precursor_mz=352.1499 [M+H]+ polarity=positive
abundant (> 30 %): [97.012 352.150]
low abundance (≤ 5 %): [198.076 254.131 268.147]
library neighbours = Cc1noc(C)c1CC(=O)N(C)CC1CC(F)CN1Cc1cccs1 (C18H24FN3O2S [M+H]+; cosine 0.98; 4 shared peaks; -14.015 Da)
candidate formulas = C17H22FN3O2S (+2.7 ppm), C12H17N9O4 (+6.5 ppm), C10H19F2N9OS (+7.1 ppm), C15H22N5O3P (-9.7 ppm); 63 CHNOPSFCl formulas within 10 ppm
formula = C17H22FN3O2S
smiles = CN(CC1CC(F)CN1Cc1cccs1)C(=O)c1c(C)noc1C
instrument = Bruker timsTOF Pro 2
collision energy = 20 eV
ccs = 179.3
